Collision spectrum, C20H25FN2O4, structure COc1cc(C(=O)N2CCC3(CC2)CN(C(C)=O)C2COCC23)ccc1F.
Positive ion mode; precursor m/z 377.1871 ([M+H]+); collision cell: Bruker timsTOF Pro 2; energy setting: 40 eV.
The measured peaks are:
125.0407 78 C7H6FO+
153.0350 999 C8H6FO2+
335.1775 59 C18H24FN2O3+
